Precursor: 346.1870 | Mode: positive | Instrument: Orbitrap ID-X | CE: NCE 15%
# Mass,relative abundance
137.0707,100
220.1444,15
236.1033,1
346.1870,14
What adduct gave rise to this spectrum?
[M+H]+
MONOISOTOPIC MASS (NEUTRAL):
345.1801
Predicted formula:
C17H23N5O3
Annotated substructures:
amide; methoxy; piperidine; pyrazole
Propose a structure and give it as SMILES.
C(=O)(c1c(C)nn(C)c1C)N1CCCC(Oc2cncc(OC)n2)C1
